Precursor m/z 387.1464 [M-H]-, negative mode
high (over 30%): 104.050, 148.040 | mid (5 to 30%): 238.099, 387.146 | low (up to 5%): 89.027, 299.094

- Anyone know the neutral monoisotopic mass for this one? 388.1535
- Possible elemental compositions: C22H20N4O3 (+0.4 ppm), C16H25ClF4N2O2 (-1.0 ppm), C13H30FN4O2PS2 (+1.3 ppm), C18H26ClFN2O4 (-7.3 ppm); 114 CHNOPSFCl formulas within 10 ppm
- what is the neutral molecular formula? C22H20N4O3
- How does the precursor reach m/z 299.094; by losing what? C4H8O2
- Library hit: N-[3-(cyclopropylmethyl)-1-phenyl-1H-pyrazol-5-yl]-3-methyl-2-oxo-2,3-dihydro-1,3-benzoxazole-7-carboxamide
- Annotation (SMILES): c1ccc(C(=O)Nc2cc(CC3CC3)nn2-c2ccccc2)c2oc(=O)n(C)c12
- Instrument: Bruker timsTOF Pro 2
- Collision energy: 40 eV
- CCS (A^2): 274.6
